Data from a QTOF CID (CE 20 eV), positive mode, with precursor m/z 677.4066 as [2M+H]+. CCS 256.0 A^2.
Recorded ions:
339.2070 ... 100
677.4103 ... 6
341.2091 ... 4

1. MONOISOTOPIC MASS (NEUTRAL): 338.1994
2. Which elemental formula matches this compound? C21H26N2O2
3. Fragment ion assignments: 339.2070 C21H27N2O2+
4. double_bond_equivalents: 10
